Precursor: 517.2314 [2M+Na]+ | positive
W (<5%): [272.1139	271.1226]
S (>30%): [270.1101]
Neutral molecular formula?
C14H17NO3
Determine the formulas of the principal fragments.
270.1101 C14H17NNaO3+
Which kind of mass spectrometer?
Bruker timsTOF Pro 2
Which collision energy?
40 eV
CCS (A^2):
225.6
